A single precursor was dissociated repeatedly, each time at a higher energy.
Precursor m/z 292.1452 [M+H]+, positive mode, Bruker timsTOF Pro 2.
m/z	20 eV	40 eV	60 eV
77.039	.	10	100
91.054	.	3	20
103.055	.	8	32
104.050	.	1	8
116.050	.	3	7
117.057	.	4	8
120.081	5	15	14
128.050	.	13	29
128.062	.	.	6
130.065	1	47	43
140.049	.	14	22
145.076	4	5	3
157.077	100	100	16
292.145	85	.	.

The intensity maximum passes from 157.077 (C10H9N2+) at low energy to 77.039 (C6H5+) at high energy.
Question: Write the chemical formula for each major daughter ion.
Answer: 157.077 C10H9N2+; 140.049 C10H6N+; 130.065 C9H8N+; 128.050 C9H6N+; 120.081 C8H10N+; 91.054 C7H7+; 77.039 C6H5+
Question: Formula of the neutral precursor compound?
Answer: C18H17N3O
Question: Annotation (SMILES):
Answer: Cc1ccccc1NC(=O)Cn1cc(-c2ccccc2)cn1
